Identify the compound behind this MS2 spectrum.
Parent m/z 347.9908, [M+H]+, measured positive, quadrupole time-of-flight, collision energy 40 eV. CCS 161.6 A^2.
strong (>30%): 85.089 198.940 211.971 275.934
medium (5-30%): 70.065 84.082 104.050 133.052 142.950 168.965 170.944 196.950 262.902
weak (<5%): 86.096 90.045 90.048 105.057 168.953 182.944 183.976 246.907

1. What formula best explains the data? C12H14BrNO4S
2. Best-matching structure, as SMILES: C=C(C)CN(C)S(=O)(=O)c1cc(Br)ccc1C(=O)O
